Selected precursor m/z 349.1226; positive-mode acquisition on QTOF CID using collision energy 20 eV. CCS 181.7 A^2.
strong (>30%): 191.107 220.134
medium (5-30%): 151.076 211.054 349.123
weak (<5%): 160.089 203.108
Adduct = [M+H]+
Candidate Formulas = C15H14F2N6O2 (+2.0 ppm), C17H20N2O4S (+2.7 ppm), C15H22F2N2OS2 (+3.3 ppm), C12H27Cl2N2O3P (+4.9 ppm), C19H18F2O4 (-5.7 ppm); 95 CHNOPSFCl formulas within 10 ppm
Formula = C17H20N2O4S
Groups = carboxylic acid; methoxy; tertiary amine; benzene ring; pyrrolidine; thiazole
Smiles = COc1ccc(C2CCCN2Cc2nc(C(=O)O)cs2)cc1OC
